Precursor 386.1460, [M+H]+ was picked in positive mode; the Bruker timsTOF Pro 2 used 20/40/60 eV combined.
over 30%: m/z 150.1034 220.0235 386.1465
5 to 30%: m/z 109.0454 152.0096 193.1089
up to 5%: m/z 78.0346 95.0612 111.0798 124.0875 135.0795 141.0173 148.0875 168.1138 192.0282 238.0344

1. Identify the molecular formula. C19H20FN5OS
2. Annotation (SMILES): CCc1nc2n(n1)CC(NC(=O)c1csc(Cc3ccc(F)cc3)n1)CC2
